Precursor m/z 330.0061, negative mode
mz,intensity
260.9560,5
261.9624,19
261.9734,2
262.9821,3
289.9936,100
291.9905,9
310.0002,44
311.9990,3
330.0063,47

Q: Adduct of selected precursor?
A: [M-H]-
Q: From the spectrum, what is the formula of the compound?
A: C12H12BrF2N3O
Q: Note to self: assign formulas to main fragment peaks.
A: 310.0002 C12H10BrFN3O-, 289.9936 C12H9BrN3O-, 262.9821 C11H8BrN2O-, 261.9624 C10H5BrN3O-, 260.9560 C10H4BrN3O-
Q: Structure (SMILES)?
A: CCN(CC(F)F)C(=O)c1cc(Br)cc2[nH]cnc12
Q: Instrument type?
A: Bruker timsTOF Pro 2
Q: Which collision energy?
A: 20 eV
Q: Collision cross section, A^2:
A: 159.0
